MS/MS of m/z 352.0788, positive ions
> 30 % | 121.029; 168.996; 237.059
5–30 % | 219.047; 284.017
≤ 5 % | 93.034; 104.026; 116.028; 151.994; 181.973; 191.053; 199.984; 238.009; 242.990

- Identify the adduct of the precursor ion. [M+H]+
- Composition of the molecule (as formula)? C15H17N3O3S2
- Output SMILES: Cc1nsc(NC(=O)c2ccc(S(=O)(=O)C3CCCC3)cc2)n1
- Compound: 4-(cyclopentanesulfonyl)-N-(3-methyl-1,2,4-thiadiazol-5-yl)benzamide
- Instrument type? Bruker timsTOF Pro 2
- CE: 40 eV
- Collision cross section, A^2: 189.5
